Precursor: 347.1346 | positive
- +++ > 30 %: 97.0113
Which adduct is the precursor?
[M+H]+
Monoisotopic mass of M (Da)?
346.1264
Formula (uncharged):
C17H19FN4OS
Calculated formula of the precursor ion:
C17H20FN4OS+
functional_groups:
amide, tertiary amine, nitrile, pyrrolidine, thiophene
Structure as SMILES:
Cn1cc(C#N)cc1C(=O)NCC1CC(F)CN1Cc1cccs1
Instrument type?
Bruker timsTOF Pro 2
Which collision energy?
40 eV
Collision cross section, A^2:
183.5
